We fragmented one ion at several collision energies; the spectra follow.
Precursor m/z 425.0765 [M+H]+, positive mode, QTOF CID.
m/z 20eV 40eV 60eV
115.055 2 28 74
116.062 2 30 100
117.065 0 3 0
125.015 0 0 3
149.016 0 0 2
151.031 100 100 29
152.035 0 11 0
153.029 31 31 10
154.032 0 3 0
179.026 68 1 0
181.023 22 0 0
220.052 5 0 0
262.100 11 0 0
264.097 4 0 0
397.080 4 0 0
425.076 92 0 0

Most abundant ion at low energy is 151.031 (C9H8Cl+); at high energy it is 116.062 (C9H8+).
1. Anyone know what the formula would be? C19H21ClN2O3S2
2. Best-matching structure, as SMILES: O=C(N1CCC(NS(=O)(=O)c2cccs2)CC1)C1(c2ccc(Cl)cc2)CC1
